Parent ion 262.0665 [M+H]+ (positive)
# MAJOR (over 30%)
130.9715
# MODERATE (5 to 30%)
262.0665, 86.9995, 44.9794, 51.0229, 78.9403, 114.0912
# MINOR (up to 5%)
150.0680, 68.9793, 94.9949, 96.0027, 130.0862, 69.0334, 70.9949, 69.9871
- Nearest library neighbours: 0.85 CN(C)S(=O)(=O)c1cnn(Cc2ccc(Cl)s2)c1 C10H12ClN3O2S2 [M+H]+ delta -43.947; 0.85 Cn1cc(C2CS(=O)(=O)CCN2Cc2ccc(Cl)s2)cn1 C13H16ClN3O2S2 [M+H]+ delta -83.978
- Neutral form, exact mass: 261.0590
- Based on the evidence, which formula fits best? C11H16ClNO2S
- Fragment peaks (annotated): 130.9715 C5H4ClS+; 114.0912 C6H12NO+; 94.9949 C5H3S+; 51.0229 C4H3+
- Enter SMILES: CCN(CCCC(=O)O)Cc1ccc(Cl)s1
- Instrument: Orbitrap ID-X, MSn scans merged into one pseudo-MS2
- CE: merged NCE 15/20/40/60
